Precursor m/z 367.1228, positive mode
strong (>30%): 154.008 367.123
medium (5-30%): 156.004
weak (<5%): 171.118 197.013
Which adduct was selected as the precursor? [M+H]+. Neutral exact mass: 366.1150. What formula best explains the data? C19H18N4O2S. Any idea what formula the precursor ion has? C19H19N4O2S+. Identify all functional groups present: amide, benzene ring, thiazole. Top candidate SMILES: c1scnc1-c1nnc(C(=O)NC2CC3CC2CC3c2ccccc2)o1. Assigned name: rac-N-[(1R,2R,4R,5R)-5-phenylbicyclo[2.2.1]heptan-2-yl]-5-(1,3-thiazol-4-yl)-1,3,4-oxadiazole-2-carboxamide. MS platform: Bruker timsTOF Pro 2. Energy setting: 20 eV. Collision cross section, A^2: 192.9.
